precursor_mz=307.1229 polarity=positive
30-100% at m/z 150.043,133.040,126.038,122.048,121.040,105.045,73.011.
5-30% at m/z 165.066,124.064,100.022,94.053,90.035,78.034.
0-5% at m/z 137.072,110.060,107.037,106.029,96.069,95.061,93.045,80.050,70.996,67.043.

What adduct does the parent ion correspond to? [M+H]+
Candidate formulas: C14H15F5N2 (+0.3 ppm), C11H19FN4O3S (-1.8 ppm), C14H18N4O2S (+1.9 ppm); 44 CHNOPSFCl formulas within 10 ppm
Which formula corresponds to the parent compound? C14H18N4O2S
Formula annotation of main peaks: 150.043 C7H6N2O2+, 126.038 C6H8NS+, 122.048 C6H6N2O+
What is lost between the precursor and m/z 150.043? C7H13N2S
IHD? 8
Groups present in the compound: methoxy, urea, pyridine, thiazole
2D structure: COc1ccc(NC(=O)NC(C)c2ncc(C)s2)c(C)n1
Which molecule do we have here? 1-(6-methoxy-2-methylpyridin-3-yl)-3-[1-(5-methyl-1,3-thiazol-2-yl)ethyl]urea
Which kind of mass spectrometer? Bruker timsTOF Pro 2
Collision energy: 60 eV
Collision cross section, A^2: 172.4
